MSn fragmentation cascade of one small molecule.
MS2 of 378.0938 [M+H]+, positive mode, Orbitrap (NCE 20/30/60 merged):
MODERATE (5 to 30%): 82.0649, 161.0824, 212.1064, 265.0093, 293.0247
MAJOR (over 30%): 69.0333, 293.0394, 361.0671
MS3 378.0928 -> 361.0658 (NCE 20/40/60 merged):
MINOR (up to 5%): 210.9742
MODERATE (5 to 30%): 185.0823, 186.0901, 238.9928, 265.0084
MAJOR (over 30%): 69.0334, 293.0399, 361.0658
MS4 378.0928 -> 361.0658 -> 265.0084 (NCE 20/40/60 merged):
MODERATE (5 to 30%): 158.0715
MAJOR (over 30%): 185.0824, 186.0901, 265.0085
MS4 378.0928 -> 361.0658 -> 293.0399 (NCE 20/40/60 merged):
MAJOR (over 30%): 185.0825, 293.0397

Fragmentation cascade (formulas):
C16H21BrN5O+ -(H3N)-> C16H18BrN4O+ -(C6H8O)-> C10H10BrN4+
C16H21BrN5O+ -(H3N)-> C16H18BrN4O+ -(C4H4O)-> C12H14BrN4+
Anyone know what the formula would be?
C16H20BrN5O
Structure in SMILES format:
NC1CCCN(c2c(Br)cnc3[nH]cc(NC(=O)C4CC4)c23)C1
